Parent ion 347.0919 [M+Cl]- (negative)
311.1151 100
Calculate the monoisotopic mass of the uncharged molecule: 312.1222
Which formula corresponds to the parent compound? C16H16N4O3
Annotate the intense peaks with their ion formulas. 311.1151 C16H15N4O3-
Can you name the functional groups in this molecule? amide; benzene ring; pyrimidine
SMILES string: Cc1cccc(C)c1NC(=O)Cn1cnc2onc(C)c2c1=O
Substance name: N-(2,6-DIMETHYLPHENYL)-2-{3-METHYL-4-OXO-4H,5H-[1,2]OXAZOLO[5,4-D]PYRIMIDIN-5-YL}ACETAMIDE
Which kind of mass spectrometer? Orbitrap ID-X
Collision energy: NCE 15%
